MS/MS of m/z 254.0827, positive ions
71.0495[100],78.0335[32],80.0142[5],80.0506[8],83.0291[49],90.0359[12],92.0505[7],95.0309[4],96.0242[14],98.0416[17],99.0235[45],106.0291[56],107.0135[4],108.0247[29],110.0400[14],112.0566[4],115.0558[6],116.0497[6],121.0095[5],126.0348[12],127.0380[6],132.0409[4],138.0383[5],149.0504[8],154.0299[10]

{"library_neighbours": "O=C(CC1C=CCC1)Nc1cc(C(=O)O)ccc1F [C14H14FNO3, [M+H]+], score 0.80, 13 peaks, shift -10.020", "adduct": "[M+H]+", "candidate_formulas": "C12H12FNO4 (+1.5 ppm), C13H8FN5 (-3.8 ppm), C13H13F2NS (+6.9 ppm), C7H15N3O5S (+8.6 ppm); 19 CHNOPSFCl formulas within 10 ppm", "formula": "C12H12FNO4", "precursor_ion": "C12H13FNO4+", "fragments": "154.0299 C7H5FNO2+, 126.0348 C6H5FNO+, 121.0095 C7H2FO+, 110.0400 C6H5FN+, 108.0247 C6H3FN+, 106.0291 C6H4NO+, 78.0335 C5H4N+, 71.0495 C4H7O+", "rdbe": "7", "smiles": "O=C(O)c1ccc(F)c(NC(=O)C2CCCO2)c1", "name": "4-fluoro-3-[(2S)-oxolane-2-amido]benzoic acid", "instrument": "Bruker timsTOF Pro 2", "collision_energy": "60 eV", "ccs": "156.4"}
